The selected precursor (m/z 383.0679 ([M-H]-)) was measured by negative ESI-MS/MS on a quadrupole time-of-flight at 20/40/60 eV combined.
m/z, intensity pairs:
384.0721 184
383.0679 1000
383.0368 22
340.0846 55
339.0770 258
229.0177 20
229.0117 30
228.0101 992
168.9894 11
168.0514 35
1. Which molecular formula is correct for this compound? C17H15F3N2O3S
2. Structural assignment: O=C(O)C1CCCN(C(=O)c2csc(-c3cccc(C(F)(F)F)c3)n2)C1
